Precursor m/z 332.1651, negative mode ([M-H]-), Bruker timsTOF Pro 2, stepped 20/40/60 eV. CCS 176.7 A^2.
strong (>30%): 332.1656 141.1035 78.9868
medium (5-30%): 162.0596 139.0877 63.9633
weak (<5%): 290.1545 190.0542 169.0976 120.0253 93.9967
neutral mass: 333.1722
candidate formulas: C14H27N3O4S (+0.4 ppm), C14H25ClFN5O (-2.4 ppm), C20H22F3N (+5.8 ppm), C16H25F2NO4 (-8.4 ppm); 32 CHNOPSFCl formulas within 10 ppm
formula: C14H27N3O4S
precursor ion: C14H26N3O4S-
fragments: 162.0596 C6H12NO2S-, 141.1035 C7H13N2O-, 78.9868 CH3O2S-
smiles: CC(=O)NC1CCCN(C(=O)C(CC(C)C)NS(C)(=O)=O)C1
name: N-[1-(2-methanesulfonamido-4-methylpentanoyl)piperidin-3-yl]acetamide
